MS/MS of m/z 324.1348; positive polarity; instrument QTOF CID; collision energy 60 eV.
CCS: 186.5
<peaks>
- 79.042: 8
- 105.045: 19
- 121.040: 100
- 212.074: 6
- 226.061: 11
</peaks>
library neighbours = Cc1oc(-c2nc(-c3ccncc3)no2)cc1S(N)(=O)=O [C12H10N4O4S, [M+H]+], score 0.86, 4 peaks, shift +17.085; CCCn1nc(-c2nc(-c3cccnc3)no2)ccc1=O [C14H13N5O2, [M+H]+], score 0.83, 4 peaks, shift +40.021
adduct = [M+H]+
formula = C18H17N3O3
rdbe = 12
groups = methoxy, benzene ring, pyridine
smiles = COc1ccc(-c2nc(-c3ccncc3)no2)c(OCC2CC2)c1
